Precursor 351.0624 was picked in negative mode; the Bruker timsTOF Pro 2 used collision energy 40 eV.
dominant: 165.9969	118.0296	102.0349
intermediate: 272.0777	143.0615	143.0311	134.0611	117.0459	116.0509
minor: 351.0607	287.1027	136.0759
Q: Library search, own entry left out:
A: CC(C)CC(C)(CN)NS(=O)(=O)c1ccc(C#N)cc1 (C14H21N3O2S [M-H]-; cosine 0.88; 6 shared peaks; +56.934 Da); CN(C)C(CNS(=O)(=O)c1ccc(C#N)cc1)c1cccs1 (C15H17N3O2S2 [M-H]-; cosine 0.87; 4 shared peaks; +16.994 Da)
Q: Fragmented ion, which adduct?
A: [M-H]-
Q: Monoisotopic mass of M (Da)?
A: 352.0693
Q: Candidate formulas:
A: C16H14F2N2O3S (+1.0 ppm), C13H13ClF4N4O (-4.9 ppm), C12H17ClN2O8 (+6.6 ppm), C11H17N2O9P (+7.1 ppm), C18H12F4O3 (-7.3 ppm); 136 CHNOPSFCl formulas within 10 ppm
Q: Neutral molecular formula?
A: C16H14F2N2O3S
Q: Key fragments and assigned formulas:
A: 165.9969 C7H4NO2S-, 143.0311 C7H5F2O-, 134.0611 C8H8NO-, 116.0509 C8H6N-, 102.0349 C7H4N-
Q: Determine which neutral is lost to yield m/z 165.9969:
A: C9H9F2NO
Q: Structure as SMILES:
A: CC(NS(=O)(=O)c1ccc(C#N)cc1)c1cccc(OC(F)F)c1
